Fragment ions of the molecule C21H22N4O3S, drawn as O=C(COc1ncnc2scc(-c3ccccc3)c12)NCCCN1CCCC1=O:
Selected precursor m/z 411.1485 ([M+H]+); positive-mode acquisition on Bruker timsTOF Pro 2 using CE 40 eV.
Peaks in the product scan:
126.0916 9 C7H12NO+
143.1181 2 C7H15N2O+
198.0364 2
211.0326 23 C12H7N2S+
213.0481 2 C12H9N2S+
241.0431 100 C13H9N2OS+
243.0397 6
269.0376 35 C14H9N2O2S+
271.0339 2
CCS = 190.6
